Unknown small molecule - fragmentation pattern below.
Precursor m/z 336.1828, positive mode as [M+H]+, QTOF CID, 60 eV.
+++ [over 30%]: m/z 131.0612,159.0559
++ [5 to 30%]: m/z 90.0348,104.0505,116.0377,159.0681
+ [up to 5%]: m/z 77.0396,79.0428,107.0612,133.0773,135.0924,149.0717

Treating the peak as [M+H]+ leaves a neutral of 336.1828 - 1.0073 = 335.1755 Da.
26 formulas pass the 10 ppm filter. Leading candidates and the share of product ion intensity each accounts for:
C16H22FN5O2 -0.7 ppm, 100%
C17H26N3O2P -2.2 ppm, 100%
C19H21N5O +2.7 ppm, 100%
C18H26ClN3O -2.7 ppm, 100%
C16H25N5OS -7.3 ppm, 100%
Tie-break: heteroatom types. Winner C19H21N5O (+2.7 ppm, RDBE 12); runner-up C16H22FN5O2 needs more element kinds.
How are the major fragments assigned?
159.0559 C9H7N2O+, loss of C10H15N3
131.0612 C8H7N2+, loss of C11H15N3O
116.0377 C7H4N2+, loss of C12H18N3O
104.0505 C7H6N+, loss of C12H16N4O
90.0348 C6H4N+, loss of C13H18N4O
The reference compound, c1cc2c(cc1C(=O)N1CCCN(c3ccncc3)CC1)ncn2C, has the formula C19H21N5O.
